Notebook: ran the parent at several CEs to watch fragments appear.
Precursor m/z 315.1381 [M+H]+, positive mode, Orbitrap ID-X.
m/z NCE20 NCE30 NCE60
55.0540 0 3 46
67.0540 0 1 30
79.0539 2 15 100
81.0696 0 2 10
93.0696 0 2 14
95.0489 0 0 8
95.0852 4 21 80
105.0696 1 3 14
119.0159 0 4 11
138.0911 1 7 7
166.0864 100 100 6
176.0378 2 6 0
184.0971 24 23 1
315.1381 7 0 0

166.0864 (C9H12NO2+) dominates at low energy and 79.0539 (C6H7+) at high energy.
1. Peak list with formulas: 166.0864 C9H12NO2+; 119.0159 C4H7O2S+; 105.0696 C8H9+; 95.0852 C7H11+; 93.0696 C7H9+; 81.0696 C6H9+; 79.0539 C6H7+; 67.0540 C5H7+
2. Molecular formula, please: C14H22N2O4S
3. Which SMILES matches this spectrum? CN(C(=O)N1CC2C3CCC(O3)C2C1)C1CCS(=O)(=O)C1
